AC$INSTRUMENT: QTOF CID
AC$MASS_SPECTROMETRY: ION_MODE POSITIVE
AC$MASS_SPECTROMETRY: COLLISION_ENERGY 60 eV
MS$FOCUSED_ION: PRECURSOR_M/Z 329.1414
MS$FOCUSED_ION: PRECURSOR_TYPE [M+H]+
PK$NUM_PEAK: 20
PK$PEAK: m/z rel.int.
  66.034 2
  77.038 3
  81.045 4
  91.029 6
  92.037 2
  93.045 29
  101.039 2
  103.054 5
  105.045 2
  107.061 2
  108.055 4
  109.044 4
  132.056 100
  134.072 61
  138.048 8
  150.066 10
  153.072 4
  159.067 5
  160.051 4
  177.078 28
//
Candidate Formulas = C17H17FN4O2 (+1.7 ppm), C14H18F2N4O3 (-1.7 ppm), C13H22F2O7 (+2.3 ppm), C17H26ClO2P (-5.4 ppm); 51 CHNOPSFCl formulas within 10 ppm
Formula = C17H17FN4O2
Fragments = 177.078 C8H9N4O+; 134.072 C7H8N3+; 132.056 C7H6N3+
Diagnostic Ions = 109.044 = fluorobenzyl, 77.038 = phenyl
Rdbe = 11
Groups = amide; methoxy; benzene ring; pyridine; imidazole; aryl fluoride
Smiles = COc1ccc(C(C)NC(=O)c2cnc3[nH]c(C)nc3c2)cc1F
Name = N-[1-(3-fluoro-4-methoxyphenyl)ethyl]-2-methyl-3H-imidazo[4,5-b]pyridine-6-carboxamide
